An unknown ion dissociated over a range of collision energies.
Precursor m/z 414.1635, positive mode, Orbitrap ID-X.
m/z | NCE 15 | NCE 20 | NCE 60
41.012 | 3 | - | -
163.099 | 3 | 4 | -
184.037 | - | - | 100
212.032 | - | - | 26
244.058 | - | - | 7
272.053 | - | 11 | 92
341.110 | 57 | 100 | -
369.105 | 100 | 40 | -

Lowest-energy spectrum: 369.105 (C17H16F3N2O4+) on top. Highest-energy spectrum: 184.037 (C9H5F3N+) on top.
- PRECURSOR_TYPE: [M+H]+
- List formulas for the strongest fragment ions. 369.105 C17H16F3N2O4+; 341.110 C16H16F3N2O3+; 212.032 C10H5F3NO+; 184.037 C9H5F3N+
- Best-fit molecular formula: C19H22F3N3O4
- Resolved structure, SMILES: COCCN(CC(=O)N(C)C)C(=O)c1nc(-c2cccc(C(F)(F)F)c2)oc1C
